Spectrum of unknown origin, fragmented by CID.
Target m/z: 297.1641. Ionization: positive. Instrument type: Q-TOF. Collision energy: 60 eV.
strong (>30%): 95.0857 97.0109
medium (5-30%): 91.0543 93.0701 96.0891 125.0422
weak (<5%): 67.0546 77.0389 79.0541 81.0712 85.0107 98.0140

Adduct [M+H]+ -> M = 297.1641 - 1.0073 = 296.1568 Da
Tolerance 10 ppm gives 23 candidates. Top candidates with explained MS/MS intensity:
C15H24N2O2S +3.3 ppm, 97%
C17H22F2O2 -6.6 ppm, 95%
C10H22F2N6S -8.9 ppm, 90%
The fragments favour C15H24N2O2S (+3.3 ppm; RDBE 5).
Candidate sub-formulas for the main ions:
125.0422 C7H9S+, loss of C8H16N2O2
97.0109 C5H5S+, loss of C10H20N2O2
95.0857 C7H11+, loss of C8H14N2O2S
93.0701 C7H9+, loss of C8H16N2O2S
91.0543 C7H7+, loss of C8H18N2O2S
77.0389 C6H5+, loss of C9H20N2O2S
67.0546 C5H7+, loss of C10H18N2O2S
Q: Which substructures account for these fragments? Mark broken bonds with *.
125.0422 *CC(C)c1ccsc1
97.0109 *C(*)c1ccsc1
95.0857 *CC1CCCCC1*
93.0701 *CC1CCCCC1*
What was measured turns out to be CC(CNC(=O)NC1CCCCC1CO)c1ccsc1, i.e. C15H24N2O2S.
